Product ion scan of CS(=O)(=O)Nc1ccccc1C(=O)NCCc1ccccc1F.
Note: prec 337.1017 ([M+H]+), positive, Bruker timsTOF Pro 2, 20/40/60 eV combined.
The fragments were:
strong (>30%): 198.023 [C8H8NO3S+] 140.088 [C8H11FN+] 119.037 [C7H5NO+] 123.061 [C8H8F+] 120.045 [C7H6NO+]
medium (5-30%): 104.050 92.026 105.057 [C7H7N+] 103.054 [C8H7+] 337.101 [C16H18FN2O3S+] 134.060 [C8H8NO+] 258.117 [C15H15FN2O+] 136.064 [C7H8N2O+] 132.045 [C8H6NO+] 133.053 [C8H7NO+] 92.049 [C6H6N+] 77.039 [C6H5+] 200.019
weak (<5%): 91.042 [C6H5N+] 116.050 [C8H6N+]
CCS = 171.5
